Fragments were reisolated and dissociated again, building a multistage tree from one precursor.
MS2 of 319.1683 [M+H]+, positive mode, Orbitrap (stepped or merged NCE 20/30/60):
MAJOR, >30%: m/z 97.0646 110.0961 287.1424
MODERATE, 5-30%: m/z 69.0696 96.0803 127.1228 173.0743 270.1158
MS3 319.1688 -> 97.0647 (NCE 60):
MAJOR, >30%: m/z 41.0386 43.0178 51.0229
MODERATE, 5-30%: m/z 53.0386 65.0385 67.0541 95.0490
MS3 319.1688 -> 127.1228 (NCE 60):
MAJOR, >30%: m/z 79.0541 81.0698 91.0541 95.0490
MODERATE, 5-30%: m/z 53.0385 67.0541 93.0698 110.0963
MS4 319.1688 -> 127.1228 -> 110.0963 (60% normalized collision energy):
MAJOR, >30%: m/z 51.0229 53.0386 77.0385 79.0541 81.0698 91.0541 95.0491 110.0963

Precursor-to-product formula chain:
C14H27N2O4S+ -(C8H18N2O3S)-> C6H9O+
C14H27N2O4S+ -(C7H12O4S)-> C7H15N2+ -(H3N)-> C7H12N+
Formula	C14H26N2O4S
Smiles	COC1(CS(=O)(=O)N2CC3CCCC3(N)C2)CCOCC1
